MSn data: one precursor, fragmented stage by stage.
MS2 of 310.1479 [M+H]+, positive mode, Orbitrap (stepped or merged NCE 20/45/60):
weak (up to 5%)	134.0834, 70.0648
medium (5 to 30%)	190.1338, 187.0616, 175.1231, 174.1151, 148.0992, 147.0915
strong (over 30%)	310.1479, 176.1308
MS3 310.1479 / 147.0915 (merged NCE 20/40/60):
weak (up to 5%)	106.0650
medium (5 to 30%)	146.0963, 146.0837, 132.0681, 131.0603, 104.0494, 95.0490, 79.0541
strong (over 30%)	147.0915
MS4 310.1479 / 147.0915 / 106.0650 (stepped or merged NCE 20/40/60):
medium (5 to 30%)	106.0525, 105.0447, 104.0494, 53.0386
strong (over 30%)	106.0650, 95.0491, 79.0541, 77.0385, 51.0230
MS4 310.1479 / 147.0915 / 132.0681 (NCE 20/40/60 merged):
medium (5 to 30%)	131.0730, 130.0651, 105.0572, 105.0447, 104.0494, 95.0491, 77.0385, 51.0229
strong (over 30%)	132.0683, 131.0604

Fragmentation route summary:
C14H18F2N5O+, minus C5H7F2N3O gives C9H11N2+, minus C2H3N gives C7H8N+
C14H18F2N5O+, minus C5H7F2N3O gives C9H11N2+, minus CH3 gives C8H8N2+
Formula: C14H17F2N5O
Smiles: Cc1cc(CNc2nnc(C(F)F)o2)cc(N2CCCC2)n1
